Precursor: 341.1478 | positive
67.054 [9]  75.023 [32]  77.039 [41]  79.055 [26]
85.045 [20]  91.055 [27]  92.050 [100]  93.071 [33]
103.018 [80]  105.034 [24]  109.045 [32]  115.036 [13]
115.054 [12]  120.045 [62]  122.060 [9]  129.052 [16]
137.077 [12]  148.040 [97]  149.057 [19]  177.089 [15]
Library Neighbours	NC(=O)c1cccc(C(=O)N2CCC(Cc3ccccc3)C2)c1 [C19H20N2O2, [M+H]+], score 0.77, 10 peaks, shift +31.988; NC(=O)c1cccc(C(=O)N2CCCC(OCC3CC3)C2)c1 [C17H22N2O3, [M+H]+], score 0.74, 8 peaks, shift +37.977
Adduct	[M+H]+
Formula	C17H19F3N2O2
Diagnostic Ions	105.034 = benzoyl, 77.039 = phenyl
Groups	amide, benzene ring, piperidine, pyrrolidine, trifluoromethyl
Name	3-[3-(2,2,2-trifluoroethyl)-8-azabicyclo[3.2.1]octane-8-carbonyl]benzamide
Smiles	NC(=O)c1cccc(C(=O)N2C3CCC2CC(CC(F)(F)F)C3)c1
Instrument	Bruker timsTOF Pro 2
Collision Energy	60 eV
Ccs	176.9
